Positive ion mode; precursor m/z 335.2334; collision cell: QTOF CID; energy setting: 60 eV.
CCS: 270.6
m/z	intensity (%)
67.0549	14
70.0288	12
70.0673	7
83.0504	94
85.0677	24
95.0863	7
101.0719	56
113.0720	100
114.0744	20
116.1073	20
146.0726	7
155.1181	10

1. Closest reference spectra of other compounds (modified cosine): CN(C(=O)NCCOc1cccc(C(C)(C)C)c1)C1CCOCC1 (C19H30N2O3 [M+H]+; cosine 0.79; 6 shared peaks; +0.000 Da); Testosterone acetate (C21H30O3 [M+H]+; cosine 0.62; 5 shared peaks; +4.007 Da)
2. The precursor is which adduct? [M+H]+
3. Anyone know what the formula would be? C19H30N2O3
4. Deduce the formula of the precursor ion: C19H31N2O3+
5. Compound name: 1-[2-(2-tert-butylphenoxy)ethyl]-3-methyl-3-(oxan-4-yl)urea
6. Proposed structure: N(C)(C(=O)NCCOc1ccccc1C(C)(C)C)C1CCOCC1
